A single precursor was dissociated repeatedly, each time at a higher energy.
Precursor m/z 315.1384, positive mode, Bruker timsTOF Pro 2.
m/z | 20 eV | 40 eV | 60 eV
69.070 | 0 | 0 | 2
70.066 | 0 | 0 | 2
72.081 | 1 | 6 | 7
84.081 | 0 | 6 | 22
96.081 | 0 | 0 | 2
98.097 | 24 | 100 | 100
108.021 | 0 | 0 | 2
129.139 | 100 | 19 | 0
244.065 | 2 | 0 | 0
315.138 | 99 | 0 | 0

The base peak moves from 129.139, C7H17N2+, at the lowest energy to 98.097, C6H12N+, at the highest.
{"adduct": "[M+H]+", "fragments": "129.139 C7H17N2+, 98.097 C6H12N+, 84.081 C5H10N+", "formula": "C14H22N2O4S", "smiles": "COc1cccc(O)c1S(=O)(=O)N(C)CCN1CCCC1"}
